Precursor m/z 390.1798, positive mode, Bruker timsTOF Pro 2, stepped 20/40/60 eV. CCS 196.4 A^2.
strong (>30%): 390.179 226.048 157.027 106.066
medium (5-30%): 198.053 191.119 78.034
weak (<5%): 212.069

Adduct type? [M+H]+
What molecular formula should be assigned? C21H22F3N3O
Proposed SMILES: CCCN(CCc1ccccn1)C(=O)c1cc2cc(C(F)(F)F)ccc2n1C
